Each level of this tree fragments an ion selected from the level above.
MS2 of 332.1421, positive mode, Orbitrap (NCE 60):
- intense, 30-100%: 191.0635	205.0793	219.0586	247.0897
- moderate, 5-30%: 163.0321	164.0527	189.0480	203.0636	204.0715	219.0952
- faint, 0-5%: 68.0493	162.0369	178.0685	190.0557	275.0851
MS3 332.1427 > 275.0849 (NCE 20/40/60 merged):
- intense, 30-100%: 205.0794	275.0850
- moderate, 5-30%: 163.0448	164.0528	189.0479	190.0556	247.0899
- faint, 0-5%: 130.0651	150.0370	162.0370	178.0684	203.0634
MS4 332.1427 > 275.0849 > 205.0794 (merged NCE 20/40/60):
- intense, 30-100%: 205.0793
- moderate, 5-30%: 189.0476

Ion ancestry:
C17H22N3O2S+ -(C3H7N)-> C14H15N2O2S+ -(C3H2O2)-> C11H13N2S+
Fragmented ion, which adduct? [M+H]+
Neutral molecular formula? C17H21N3O2S
Putative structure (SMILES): CCc1cccc2sc(N3CCOC(C(=O)NC4CC4)C3)nc12
